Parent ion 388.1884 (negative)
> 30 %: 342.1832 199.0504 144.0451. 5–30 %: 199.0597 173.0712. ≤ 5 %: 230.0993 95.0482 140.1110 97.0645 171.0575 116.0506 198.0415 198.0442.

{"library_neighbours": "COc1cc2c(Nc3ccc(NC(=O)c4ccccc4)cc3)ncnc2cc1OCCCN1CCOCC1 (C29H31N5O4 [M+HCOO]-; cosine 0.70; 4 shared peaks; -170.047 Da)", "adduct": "[M+HCOO]-", "formula": "C19H25N3O3", "smiles": "CN(CC1CCCCC1O)C(=O)NCc1cc(=O)[nH]c2ccccc12", "instrument": "Bruker timsTOF Pro 2", "collision_energy": "20/40/60 eV combined", "ccs": "193.3"}
